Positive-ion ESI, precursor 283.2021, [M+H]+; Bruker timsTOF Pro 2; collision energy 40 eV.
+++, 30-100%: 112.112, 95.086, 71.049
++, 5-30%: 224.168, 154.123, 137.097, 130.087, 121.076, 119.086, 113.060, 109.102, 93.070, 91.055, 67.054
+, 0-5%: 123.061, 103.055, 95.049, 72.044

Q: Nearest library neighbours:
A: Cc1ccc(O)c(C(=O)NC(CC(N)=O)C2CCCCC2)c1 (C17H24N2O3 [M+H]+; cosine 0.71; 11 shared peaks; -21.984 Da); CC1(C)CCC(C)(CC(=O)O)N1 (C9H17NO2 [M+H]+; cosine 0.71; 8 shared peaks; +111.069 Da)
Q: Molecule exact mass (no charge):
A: 282.1943
Q: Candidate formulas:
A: C15H26N2O3 (+1.7 ppm), C9H27N6O2P (+5.4 ppm), C13H23FN6 (-7.1 ppm), C15H29ClF2 (+7.9 ppm); 10 CHNOPSFCl formulas within 10 ppm
Q: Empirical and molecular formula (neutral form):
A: C15H26N2O3
Q: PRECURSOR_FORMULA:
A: C15H27N2O3+
Q: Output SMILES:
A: NC(=O)CC(NC(=O)CC1CCCO1)C1CCCCC1
